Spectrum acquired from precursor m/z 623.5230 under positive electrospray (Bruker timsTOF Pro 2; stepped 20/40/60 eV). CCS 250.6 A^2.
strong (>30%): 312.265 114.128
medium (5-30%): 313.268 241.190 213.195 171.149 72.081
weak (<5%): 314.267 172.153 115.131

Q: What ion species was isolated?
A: [2M+H]+
Q: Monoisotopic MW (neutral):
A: 311.2573
Q: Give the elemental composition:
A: C17H33N3O2
Q: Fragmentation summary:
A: 312.265 C17H34N3O2+; 241.190 C13H25N2O2+; 213.195 C12H25N2O+; 171.149 C9H19N2O+; 114.128 C7H16N+; 72.081 C4H10N+
Q: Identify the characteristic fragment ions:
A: 72.081 = valine immonium
Q: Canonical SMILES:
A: CNC(CC(C)(C)C)C(=O)NC(C(=O)N1CCCC1)C(C)C
